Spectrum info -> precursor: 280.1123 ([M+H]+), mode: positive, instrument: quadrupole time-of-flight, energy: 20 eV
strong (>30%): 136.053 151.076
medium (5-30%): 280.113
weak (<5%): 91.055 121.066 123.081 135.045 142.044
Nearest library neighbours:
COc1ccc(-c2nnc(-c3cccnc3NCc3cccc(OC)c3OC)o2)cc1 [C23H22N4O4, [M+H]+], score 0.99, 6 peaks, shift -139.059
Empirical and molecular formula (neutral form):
C13H17N3O2S
Fragmentation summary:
151.076 C9H11O2+
Please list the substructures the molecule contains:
methoxy, benzene ring
Elucidated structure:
CCc1nnc(NCc2cccc(OC)c2OC)s1
What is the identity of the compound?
N-[(2,3-dimethoxyphenyl)methyl]-5-ethyl-1,3,4-thiadiazol-2-amine
